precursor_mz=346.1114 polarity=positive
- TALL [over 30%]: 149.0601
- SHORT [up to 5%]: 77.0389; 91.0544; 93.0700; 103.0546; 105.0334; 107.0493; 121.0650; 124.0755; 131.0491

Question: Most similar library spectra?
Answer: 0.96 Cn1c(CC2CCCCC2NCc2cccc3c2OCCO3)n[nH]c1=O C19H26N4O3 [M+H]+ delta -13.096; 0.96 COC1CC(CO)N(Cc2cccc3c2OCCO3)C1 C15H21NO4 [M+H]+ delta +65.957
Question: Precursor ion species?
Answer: [M+H]+
Question: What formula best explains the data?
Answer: C18H19NO4S
Question: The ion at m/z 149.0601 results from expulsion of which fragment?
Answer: C9H11NO2S
Question: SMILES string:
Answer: COc1ccccc1NC(=O)CSCc1cccc2c1OCCO2
Question: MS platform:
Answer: Bruker timsTOF Pro 2
Question: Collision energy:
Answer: 40 eV
Question: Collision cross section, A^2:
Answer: 169.8
